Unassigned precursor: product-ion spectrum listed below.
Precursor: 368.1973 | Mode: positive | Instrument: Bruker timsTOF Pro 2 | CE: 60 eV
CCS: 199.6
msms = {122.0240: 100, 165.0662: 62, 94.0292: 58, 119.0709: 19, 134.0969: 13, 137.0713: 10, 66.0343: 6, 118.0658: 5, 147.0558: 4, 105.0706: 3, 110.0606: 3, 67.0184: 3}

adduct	[M+H]+
neutral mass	367.1896
precursor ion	C21H26N3O3+
fragments	165.0662 C8H9N2O2+, 122.0240 C6H4NO2+, 94.0292 C5H4NO+
formula	C21H25N3O3
rdbe	11
groups	amide; tertiary amine; benzene ring; pyridine; piperazine
name	4-methyl-1-[2-(oxolan-3-yloxy)pyridine-4-carbonyl]-2-phenylpiperazine
smiles	CN1CCN(C(=O)c2ccnc(OC3CCOC3)c2)C(c2ccccc2)C1
